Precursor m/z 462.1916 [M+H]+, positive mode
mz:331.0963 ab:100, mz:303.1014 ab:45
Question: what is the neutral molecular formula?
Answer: C27H27NO6
Question: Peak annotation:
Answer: 331.0963 C21H15O4+; 303.1014 C20H15O3+
Question: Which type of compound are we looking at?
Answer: Organoheterocyclic compounds / Benzofurans
Question: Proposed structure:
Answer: Cc1oc2cc3oc(=O)c(CC(=O)NC(CC(C)C)C(=O)O)c(C)c3cc2c1-c1ccccc1
Question: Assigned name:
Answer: EiM07-29288
Question: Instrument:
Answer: Orbitrap ID-X
Question: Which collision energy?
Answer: 20% (normalized)
